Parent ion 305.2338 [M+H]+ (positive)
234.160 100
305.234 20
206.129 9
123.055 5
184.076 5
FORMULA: C17H28N4O
FRAGMENTS: 234.160 C13H20N3O+, 206.129 C11H16N3O+, 123.055 C6H7N2O+
NEUTRAL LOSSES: C4H9N (pyrrolidine) to 234.160
RDBE: 6
SMILES: CCn1nccc1C(=O)N1CCCCC1CCN1CCCC1
NAME: 1-(1-ETHYL-1H-PYRAZOLE-5-CARBONYL)-2-[2-(PYRROLIDIN-1-YL)ETHYL]PIPERIDINE
INSTRUMENT: Orbitrap ID-X
COLLISION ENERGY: NCE 30%
